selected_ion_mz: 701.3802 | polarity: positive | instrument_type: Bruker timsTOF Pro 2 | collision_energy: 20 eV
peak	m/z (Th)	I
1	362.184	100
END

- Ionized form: [2M+Na]+
- Identify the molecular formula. C20H25N3O2
- Assign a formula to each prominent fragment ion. 362.184 C20H25N3NaO2+
- Double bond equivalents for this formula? 10
